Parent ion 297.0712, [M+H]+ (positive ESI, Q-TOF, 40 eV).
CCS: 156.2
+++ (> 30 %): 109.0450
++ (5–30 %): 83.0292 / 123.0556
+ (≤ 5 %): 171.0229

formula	C13H13FN2O3S
smiles	COc1cccnc1NS(=O)(=O)Cc1cccc(F)c1
name	1-(3-fluorophenyl)-N-(3-methoxypyridin-2-yl)methanesulfonamide
